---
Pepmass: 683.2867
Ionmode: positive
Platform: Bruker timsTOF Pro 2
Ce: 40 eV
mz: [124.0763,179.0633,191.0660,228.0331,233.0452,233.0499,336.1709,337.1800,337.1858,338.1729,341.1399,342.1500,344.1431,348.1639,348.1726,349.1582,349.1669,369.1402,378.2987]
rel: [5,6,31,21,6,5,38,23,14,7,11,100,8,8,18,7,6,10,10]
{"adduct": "[2M+H]+", "formula": "C15H23N3O4S", "rdbe": "6", "groups": "amide; methoxy; tertiary amine; sulfonamide; benzene ring; piperazine", "smiles": "N1(C)CCN(C(=O)c2ccc(OC)c(S(=O)(=O)NC)c2)C(C)C1", "name": "5-(2,4-dimethylpiperazine-1-carbonyl)-2-methoxy-N-methylbenzene-1-sulfonamide"}
